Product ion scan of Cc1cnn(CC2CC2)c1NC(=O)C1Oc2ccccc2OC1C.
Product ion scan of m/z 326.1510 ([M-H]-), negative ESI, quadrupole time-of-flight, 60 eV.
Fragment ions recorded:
109.0290 100 C6H5O2-
108.0211 50
93.0340 40 C6H5O-
96.0559 10 C4H6N3-
121.0297 4 C7H5O2-
91.0182 2 C6H3O-
150.1035 2 C8H12N3-
